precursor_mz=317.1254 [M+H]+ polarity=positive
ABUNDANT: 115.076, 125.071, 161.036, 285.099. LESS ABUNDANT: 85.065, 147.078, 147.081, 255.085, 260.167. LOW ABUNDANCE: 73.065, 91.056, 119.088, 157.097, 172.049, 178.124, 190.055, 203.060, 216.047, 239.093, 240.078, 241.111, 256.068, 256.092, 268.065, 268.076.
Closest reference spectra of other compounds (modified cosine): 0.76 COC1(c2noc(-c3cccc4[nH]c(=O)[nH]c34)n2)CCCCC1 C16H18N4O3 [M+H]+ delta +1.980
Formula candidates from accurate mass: C15H16N4O4 (+3.1 ppm), C17H23Cl2F (+6.5 ppm), C15H17ClN6 (-7.0 ppm), C20H16N2O2 (-9.7 ppm); 51 CHNOPSFCl formulas within 10 ppm
Molecular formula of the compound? C15H16N4O4
What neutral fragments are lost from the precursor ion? CH4O (methanol) to 285.099
Structure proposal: COC1(c2noc(-c3cccc4[nH]c(=O)[nH]c34)n2)CCOCC1
Which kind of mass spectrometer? Bruker timsTOF Pro 2
CE: 20 eV
CCS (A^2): 171.6
